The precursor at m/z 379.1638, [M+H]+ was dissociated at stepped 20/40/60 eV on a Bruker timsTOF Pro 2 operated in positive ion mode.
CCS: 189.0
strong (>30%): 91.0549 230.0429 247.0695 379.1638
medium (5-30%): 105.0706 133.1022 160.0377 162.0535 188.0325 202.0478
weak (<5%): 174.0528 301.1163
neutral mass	378.1555
precursor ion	C20H22F3N2O2+
formula	C20H21F3N2O2
smiles	CC(=O)Nc1cc(C(=O)NCC(C)(C)c2ccccc2)cc(C(F)(F)F)c1
